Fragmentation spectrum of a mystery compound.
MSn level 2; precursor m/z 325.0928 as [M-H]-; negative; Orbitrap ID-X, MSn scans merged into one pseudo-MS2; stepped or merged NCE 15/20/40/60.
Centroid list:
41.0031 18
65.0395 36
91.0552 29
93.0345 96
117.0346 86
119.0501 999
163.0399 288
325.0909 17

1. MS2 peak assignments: 163.0399 C9H7O3-; 119.0501 C8H7O-; 117.0346 C8H5O-; 93.0345 C6H5O-; 65.0395 C5H5-
2. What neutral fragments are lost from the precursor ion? C6H10O5 (an anhydrohexose) to 163.0399
3. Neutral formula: C15H18O8
4. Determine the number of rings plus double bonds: 7
5. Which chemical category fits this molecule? Cinnamic acids and derivatives / Hydroxycinnamic acids and derivatives
6. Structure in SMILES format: O=C(C=Cc1ccccc1O)OC1OC(CO)C(O)C(O)C1O
